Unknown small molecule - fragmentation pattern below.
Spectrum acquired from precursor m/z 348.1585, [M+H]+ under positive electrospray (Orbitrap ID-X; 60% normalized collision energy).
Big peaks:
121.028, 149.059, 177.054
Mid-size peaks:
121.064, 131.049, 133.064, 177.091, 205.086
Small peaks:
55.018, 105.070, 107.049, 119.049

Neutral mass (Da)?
347.1521
What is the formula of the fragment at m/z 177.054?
C10H9O3+
Loss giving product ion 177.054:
C12H13N
Formula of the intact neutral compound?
C22H21NO3
Resolved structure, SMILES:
CCOc1ccc(C(=O)CCC(=O)Nc2cccc3ccccc23)cc1
